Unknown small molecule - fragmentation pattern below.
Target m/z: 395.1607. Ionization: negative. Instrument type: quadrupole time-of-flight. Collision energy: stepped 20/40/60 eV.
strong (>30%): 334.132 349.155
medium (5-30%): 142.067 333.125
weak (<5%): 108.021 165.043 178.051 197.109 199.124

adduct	[M+HCOO]-
neutral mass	350.1630
precursor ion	C22H23N2O5-
fragments	349.155 C21H21N2O3-; 334.132 C20H18N2O3-; 333.125 C20H17N2O3-; 178.051 C9H8NO3-; 142.067 C10H8N-
neutral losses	CH2O2 (formic acid from the adduct) to 349.155
formula	C21H22N2O3
rdbe	12
groups	amide, phenol, methoxy, benzene ring, indole, piperidine
name	3-[4-(1H-indol-3-yl)piperidine-1-carbonyl]-4-methoxyphenol
smiles	COc1ccc(O)cc1C(=O)N1CCC(c2c[nH]c3ccccc23)CC1
